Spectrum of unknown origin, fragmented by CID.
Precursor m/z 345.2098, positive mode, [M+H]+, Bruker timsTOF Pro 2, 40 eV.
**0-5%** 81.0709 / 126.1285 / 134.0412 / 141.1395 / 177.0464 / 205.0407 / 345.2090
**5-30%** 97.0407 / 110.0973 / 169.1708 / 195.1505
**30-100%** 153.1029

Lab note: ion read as [M+H]+, so M = 345.2098 - 1.0073 = 344.2025 Da.
Accurate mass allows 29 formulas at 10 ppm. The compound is C19H25FN4O (+3.7 ppm, 9 rings plus double bonds).
Fragment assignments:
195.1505 C11H19N2O+, loss of C8H7FN2
169.1708 C10H21N2+, loss of C9H5FN2O
153.1029 C8H13N2O+, loss of C11H13FN2
110.0973 C7H12N+, loss of C12H14FN3O
97.0407 C4H5N2O+, loss of C15H21FN2
Rough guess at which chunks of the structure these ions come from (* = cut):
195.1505 *C(=O)N1CCC2CCC(C1)N2C(C)C
169.1708 *N1CCC2CCC(C1)N2C(C)C
153.1029 *C(=O)N1CCC2CCC(C1)N2*
110.0973 *C1CCC(*)N1C(C)C
The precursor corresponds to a C19H25FN4O species with structure N1(C(C)C)C2CCC1CN(C(=O)NCc1cc(C#N)ccc1F)CC2.
